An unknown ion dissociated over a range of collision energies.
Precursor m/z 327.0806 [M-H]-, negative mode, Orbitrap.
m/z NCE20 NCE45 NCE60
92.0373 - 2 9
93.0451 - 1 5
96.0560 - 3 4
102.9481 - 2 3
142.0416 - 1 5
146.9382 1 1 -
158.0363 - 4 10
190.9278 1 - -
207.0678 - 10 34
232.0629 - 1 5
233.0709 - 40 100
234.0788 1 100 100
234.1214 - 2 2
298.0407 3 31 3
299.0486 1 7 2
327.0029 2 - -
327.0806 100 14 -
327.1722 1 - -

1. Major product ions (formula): 298.0407 C15H10N2O3S-
2. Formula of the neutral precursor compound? C17H16N2O3S
3. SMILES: CCOc1ccc2cc(S(=O)(=O)Nc3ccncc3)ccc2c1
4. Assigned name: 6-ethoxy-N-(4-pyridinyl)-2-naphthalenesulfonamide
